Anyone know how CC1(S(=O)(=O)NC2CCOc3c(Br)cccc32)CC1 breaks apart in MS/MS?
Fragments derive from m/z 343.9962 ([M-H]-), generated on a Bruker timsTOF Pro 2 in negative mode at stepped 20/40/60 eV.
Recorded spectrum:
	ion at 78.9190, 0.06
	ion at 119.0173, 0.28
	ion at 195.9391, 0.04
	ion at 315.9654, 1.00
	ion at 343.9960, 0.37
CCS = 169.0
